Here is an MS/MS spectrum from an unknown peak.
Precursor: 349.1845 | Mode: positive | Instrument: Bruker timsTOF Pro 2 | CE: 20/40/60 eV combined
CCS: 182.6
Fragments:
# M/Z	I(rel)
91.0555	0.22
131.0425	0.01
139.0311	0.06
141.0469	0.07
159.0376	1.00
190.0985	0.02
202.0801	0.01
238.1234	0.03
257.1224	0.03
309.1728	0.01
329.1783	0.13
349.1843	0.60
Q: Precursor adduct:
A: [M+H]+
Q: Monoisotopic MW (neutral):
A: 348.1762
Q: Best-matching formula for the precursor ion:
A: C18H23F2N4O+
Q: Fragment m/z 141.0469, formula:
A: C6H6FN2O+
Q: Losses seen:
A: FH (hydrogen fluoride) to 329.1783, C7H8 (toluene) to 257.1224
Q: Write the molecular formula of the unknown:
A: C18H22F2N4O
Q: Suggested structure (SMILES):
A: CC1CN(Cc2ccccc2)CCN1C(=O)c1cnn(C)c1C(F)F
